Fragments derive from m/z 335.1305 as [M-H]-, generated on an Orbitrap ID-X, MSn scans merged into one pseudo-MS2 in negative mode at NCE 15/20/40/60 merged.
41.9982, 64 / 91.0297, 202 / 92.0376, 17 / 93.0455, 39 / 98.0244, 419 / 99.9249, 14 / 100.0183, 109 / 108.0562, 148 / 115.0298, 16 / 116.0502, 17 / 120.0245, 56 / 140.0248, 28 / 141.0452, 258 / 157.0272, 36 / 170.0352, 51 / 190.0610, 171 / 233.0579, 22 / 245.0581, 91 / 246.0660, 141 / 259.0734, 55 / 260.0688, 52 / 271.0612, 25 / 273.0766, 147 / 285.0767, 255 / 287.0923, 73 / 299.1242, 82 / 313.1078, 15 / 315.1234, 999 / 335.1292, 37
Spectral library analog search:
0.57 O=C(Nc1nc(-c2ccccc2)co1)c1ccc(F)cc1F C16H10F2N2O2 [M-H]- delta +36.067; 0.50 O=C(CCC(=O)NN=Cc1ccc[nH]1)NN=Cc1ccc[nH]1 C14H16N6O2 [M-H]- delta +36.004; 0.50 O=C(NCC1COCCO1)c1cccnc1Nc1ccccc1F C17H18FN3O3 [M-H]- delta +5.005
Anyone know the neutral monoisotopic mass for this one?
336.1386
Which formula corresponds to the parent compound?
C19H17FN4O
Calculated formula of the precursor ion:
C19H16FN4O-
Translate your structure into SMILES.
N#Cc1ccc(C(=O)NN=Cc2ccc(N3CCCC3)cc2)c(F)c1
